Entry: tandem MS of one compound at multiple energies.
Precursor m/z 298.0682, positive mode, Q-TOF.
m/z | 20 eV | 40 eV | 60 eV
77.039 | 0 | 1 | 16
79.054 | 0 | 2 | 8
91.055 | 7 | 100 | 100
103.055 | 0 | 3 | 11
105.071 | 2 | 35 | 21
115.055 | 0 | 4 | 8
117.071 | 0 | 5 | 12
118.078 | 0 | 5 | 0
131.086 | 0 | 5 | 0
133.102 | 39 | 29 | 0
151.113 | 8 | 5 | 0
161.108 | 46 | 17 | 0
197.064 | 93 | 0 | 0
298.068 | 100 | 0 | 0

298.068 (C12H16N3O2S2+) dominates at low energy and 91.055 (C7H7+) at high energy.
Adduct: [M+H]+
Fragments: 197.064 C10H13O2S+, 133.102 C10H13+, 117.071 C9H9+, 91.055 C7H7+, 77.039 C6H5+
Formula: C12H15N3O2S2
Name: 4-(2-methylpropyl)-N-(1,3,4-thiadiazol-2-yl)benzene-1-sulfonamide
Smiles: CC(C)Cc1ccc(S(=O)(=O)Nc2nncs2)cc1
